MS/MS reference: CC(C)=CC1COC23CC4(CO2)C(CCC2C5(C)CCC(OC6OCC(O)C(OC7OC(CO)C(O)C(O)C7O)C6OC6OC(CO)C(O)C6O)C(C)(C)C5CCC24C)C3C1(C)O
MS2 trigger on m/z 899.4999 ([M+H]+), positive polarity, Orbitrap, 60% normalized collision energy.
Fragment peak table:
67.0543:51% <C5H7+> / 69.0335:100% <C4H5O+> / 79.0543:52% <C6H7+> / 81.0699:75% <C6H9+> /
85.0285:93% <C4H5O2+> / 91.0542:71% <C7H7+> / 93.0699:80% <C7H9+> / 95.0856:84% <C7H11+> /
97.0285:87% <C5H5O2+> / 105.0700:57% <C8H9+> / 107.0856:99% <C8H11+> / 109.1014:76% <C8H13+> /
119.0858:68% / 121.1014:67% / 133.1015:61% / 135.1172:59%
